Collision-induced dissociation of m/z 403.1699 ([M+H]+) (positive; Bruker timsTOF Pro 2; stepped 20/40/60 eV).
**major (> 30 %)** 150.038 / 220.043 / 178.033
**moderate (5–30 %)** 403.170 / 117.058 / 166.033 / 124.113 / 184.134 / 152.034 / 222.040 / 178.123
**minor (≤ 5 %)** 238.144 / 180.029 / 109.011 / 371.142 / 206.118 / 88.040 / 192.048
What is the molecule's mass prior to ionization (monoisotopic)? 402.1613. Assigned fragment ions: 220.043 C11H10NO2S+; 178.033 C9H8NOS+; 150.038 C8H8NS+. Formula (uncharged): C21H26N2O4S. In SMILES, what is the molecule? COC(=O)C1CC2CCCCC2N1C(=O)CCN1C(=O)CSc2ccccc21.
